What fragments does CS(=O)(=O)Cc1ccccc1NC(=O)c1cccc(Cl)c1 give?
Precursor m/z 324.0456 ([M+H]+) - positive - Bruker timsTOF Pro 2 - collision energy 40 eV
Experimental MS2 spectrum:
75.023 3 C6H3+
106.065 25 C7H8N+
111.000 53 C6H4Cl+
132.045 23 C8H6NO+
138.995 100 C7H4ClO+
227.050 2
